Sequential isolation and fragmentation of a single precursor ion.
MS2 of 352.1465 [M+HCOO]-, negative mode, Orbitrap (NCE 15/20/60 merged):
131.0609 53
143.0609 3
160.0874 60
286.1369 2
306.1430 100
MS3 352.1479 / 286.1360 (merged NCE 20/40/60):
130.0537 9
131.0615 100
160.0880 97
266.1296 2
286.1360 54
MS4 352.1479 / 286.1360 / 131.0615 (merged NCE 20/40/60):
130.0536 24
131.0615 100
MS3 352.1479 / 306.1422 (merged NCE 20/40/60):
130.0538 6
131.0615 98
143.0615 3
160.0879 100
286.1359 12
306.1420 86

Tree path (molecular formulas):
C17H20F2N3O3-, minus CH3FO2 gives C16H17FN3O-, minus C8H10FNO gives C8H7N2-
C17H20F2N3O3-, minus CH2O2 gives C16H18F2N3O-
Q: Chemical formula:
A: C16H19F2N3O
Q: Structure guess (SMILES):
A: O=C(NCCc1nc2ccccc2[nH]1)C1CCCC(F)(F)C1
